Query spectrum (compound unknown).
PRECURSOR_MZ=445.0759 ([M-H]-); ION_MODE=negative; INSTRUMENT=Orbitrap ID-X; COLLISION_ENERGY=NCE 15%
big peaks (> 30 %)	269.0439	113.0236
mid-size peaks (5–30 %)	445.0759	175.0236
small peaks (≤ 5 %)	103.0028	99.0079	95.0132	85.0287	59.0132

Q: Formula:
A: C21H18O11
Q: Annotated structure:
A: O=C(O)C1OC(Oc2cc3oc(-c4ccccc4)cc(=O)c3c(O)c2O)C(O)C(O)C1O
Q: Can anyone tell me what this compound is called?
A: Baicalin
Q: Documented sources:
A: Scutellaria baicalensis, Scutellaria lateriflora, Scutellaria barbata, Scutellaria amoena and others
